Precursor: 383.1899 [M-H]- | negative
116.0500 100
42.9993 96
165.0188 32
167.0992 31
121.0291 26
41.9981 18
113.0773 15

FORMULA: C19H25BN4O4
DIAGNOSTIC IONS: 41.9981 = cyanate
GROUPS: amide; benzene ring
SMILES: CC(C)CC(NC(=O)C(Cc1ccccc1)NC(=O)c1cnccn1)B(O)O
NAME: Bortezomib
INSTRUMENT: Orbitrap ID-X
COLLISION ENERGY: 60% (normalized)
